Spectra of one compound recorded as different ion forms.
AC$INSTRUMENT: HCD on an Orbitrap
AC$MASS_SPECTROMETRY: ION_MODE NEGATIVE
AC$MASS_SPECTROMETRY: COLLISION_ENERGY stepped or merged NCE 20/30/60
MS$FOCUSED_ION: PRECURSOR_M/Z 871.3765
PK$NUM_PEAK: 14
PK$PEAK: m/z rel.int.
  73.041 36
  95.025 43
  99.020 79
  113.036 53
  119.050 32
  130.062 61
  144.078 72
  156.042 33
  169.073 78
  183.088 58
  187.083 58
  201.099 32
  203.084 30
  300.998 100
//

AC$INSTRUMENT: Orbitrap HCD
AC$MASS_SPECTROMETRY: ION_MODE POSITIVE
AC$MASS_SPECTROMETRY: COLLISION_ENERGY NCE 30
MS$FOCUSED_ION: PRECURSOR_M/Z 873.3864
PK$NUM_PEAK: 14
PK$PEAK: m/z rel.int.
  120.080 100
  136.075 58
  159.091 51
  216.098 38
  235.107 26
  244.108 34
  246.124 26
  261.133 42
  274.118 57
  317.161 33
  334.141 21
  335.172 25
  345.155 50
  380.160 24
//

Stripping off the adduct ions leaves 872.3838 from 871.3765 as [M-H]-, 872.3791 from 873.3864 as [M+H]+.
- Identify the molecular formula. C42H52N10O11
- What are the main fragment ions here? from the [M-H]- precursor, 99.020 C3H3N2O2-; 73.041 C2H5N2O-
- Name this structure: Leucokinin VIII
- Deduced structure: CC(NC(=O)CN)C(=O)NC(CO)C(=O)NC(Cc1ccccc1)C(=O)NC(Cc1ccc(O)cc1)C(=O)NC(CO)C(=O)NC(Cc1c[nH]c2ccccc12)C(=O)NCC(N)=O
